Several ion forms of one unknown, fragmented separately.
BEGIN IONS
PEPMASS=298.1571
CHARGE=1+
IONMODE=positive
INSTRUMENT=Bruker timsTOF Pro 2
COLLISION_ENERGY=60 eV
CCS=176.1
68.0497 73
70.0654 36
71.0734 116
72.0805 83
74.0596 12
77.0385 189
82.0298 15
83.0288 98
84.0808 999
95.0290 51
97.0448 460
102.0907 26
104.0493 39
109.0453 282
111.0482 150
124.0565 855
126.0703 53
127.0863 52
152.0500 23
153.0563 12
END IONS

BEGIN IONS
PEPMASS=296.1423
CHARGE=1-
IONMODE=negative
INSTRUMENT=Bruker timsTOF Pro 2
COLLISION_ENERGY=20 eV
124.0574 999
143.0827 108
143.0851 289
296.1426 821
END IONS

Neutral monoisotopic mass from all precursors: 297.1498 from 298.1571 as [M+H]+; 297.1496 from 296.1423 as [M-H]-.
- Chemical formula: C14H20FN3O3
- Key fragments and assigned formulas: from the [M+H]+ precursor, 124.0565 C7H7FN+, 109.0453 C7H6F+, 97.0448 C6H6F+, 84.0808 C5H10N+, 77.0385 C6H5+
- Structure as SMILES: Cc1ccc(NC(=O)C(=O)NCC(O)CN(C)C)cc1F
